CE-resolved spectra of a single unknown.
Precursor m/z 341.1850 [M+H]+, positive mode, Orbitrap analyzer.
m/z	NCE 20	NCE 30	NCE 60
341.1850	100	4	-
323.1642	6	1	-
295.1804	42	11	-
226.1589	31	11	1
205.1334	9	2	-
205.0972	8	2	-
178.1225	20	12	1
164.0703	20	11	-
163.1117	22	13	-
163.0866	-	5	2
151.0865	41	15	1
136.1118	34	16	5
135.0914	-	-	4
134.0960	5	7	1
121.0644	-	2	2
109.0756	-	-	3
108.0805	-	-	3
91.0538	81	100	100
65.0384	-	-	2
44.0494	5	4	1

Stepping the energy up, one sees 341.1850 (C20H25N2O3+) lose its lead to 91.0538 (C7H7+).
Question: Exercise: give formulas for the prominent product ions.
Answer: 295.1804 C19H23N2O+, 178.1225 C11H16NO+, 164.0703 C9H10NO2+, 136.1118 C9H14N+, 91.0538 C7H7+
Question: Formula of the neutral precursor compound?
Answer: C20H24N2O3
Question: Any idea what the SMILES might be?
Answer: CCc1cccc(C)c1NC(=O)CC(NCc1ccccc1)C(=O)O
Question: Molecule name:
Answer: 2-(benzylamino)-4-((2-ethyl-6-methylphenyl)amino)-4-oxobutanoic acid
